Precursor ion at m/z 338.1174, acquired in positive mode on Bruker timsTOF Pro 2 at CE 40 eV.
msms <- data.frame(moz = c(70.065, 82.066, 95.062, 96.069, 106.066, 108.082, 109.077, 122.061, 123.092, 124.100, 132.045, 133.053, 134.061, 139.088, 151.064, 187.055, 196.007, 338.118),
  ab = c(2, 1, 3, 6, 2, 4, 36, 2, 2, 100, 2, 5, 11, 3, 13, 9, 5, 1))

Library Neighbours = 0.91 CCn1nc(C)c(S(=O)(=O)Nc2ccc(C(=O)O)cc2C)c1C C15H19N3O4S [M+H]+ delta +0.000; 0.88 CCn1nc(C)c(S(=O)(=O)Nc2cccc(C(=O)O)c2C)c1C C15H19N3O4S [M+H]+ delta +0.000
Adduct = [M+H]+
Candidate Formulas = C15H19N3O4S (+1.5 ppm), C12H21Cl2N5O2 (+8.6 ppm), C10H23ClF2N3O3P (-9.6 ppm); 68 CHNOPSFCl formulas within 10 ppm
Formula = C15H19N3O4S
Fragments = 151.064 C8H9NO2+; 124.100 C7H12N2+; 109.077 C6H9N2+
Smiles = c1cc(NS(=O)(=O)c2c(C)nn(CC)c2C)cc(C)c1C(=O)O
